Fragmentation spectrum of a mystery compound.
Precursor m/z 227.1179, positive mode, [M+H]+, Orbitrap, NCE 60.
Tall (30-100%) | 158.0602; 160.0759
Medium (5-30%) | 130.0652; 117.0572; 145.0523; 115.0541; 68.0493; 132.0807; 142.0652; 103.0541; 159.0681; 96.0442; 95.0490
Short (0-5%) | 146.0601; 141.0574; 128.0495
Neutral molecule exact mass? 226.1106
Assign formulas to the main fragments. 160.0759 C10H10NO+; 158.0602 C10H8NO+; 145.0523 C9H7NO+; 130.0652 C9H8N+; 117.0572 C8H7N+
The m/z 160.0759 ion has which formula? C10H10NO+
Candidate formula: C14H14N2O
Rings/DBs: 9
Canonical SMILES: C#CCN(C)Cc1ccc(O)c2ncccc12
